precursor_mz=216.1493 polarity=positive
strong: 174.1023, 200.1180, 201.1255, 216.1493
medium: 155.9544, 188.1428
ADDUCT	[M+H-2H2O]+
NEUTRAL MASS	251.1634
CANDIDATE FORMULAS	C13H21N3O2 (-0.9 ppm), C8H22ClN7 (+2.5 ppm)
FORMULA	C13H21N3O2
FRAGMENTS	201.1255 C12H15N3+; 200.1180 C12H14N3+; 174.1023 C10H12N3+
SMILES	COC(=O)C1CCn2c(nnc2CC(C)(C)C)C1
INSTRUMENT	Orbitrap ID-X
COLLISION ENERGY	NCE 45%
